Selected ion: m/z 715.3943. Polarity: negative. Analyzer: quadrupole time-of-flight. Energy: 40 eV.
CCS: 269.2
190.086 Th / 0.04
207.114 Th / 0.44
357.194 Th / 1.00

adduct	[2M-H]-
formula	C19H26N4O3
fragments	357.194 C19H25N4O3-; 207.114 C11H15N2O2-; 190.086 C11H12NO2-
smiles	Cc1noc(C2CCCN(C(=O)NC(C)CCc3ccc(O)cc3)C2)n1
